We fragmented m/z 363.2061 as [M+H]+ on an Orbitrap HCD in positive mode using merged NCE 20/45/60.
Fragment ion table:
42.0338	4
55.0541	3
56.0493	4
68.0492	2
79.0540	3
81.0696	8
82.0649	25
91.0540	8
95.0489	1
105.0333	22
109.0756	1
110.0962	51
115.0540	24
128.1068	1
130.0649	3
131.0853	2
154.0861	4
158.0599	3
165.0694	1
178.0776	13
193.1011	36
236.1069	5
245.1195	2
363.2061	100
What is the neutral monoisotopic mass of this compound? 362.1994
Precursor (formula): C23H27N2O2+
MS2 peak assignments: 193.1011 C15H13+, 178.0776 C14H10+, 115.0540 C9H7+, 110.0962 C7H12N+, 82.0649 C5H8N+
Can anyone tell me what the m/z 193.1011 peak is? C15H13+
Characteristic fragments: 91.0540 = benzyl/tropylium
Determine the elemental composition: C23H26N2O2
Compound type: 1-phenyltetrahydroisoquinolines
Annotated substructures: tertiary amine; carbamate; benzene ring; piperidine
Proper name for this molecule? Solifenacin
Propose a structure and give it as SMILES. O=C(OC1CN2CCC1CC2)N1CCc2ccccc2C1c1ccccc1
